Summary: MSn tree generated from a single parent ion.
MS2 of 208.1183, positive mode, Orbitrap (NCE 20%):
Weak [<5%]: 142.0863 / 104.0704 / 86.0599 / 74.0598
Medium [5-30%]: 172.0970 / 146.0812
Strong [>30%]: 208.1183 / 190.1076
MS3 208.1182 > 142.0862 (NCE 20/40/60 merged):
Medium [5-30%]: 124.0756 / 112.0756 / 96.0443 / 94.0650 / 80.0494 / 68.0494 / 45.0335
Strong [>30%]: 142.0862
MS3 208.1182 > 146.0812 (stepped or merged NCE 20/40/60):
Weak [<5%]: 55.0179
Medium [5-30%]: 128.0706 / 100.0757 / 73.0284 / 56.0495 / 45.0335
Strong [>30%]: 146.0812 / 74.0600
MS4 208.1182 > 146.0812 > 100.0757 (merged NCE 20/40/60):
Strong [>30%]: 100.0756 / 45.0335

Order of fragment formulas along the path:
C8H18NO5+ -(CH6O3)-> C7H12NO2+
C8H18NO5+ -(C2H6O2)-> C6H12NO3+ -(CH2O2)-> C5H10NO+
{"adduct": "[M+H]+", "formula": "C8H17NO5", "class": "Organoheterocyclic compounds > Piperidines", "np_class": "Alkaloids > Ornithine alkaloids", "smiles": "OCCN1CC(O)C(O)C(O)C1CO", "name": "Miglitol", "reported_from": "Hintonia latiflora"}
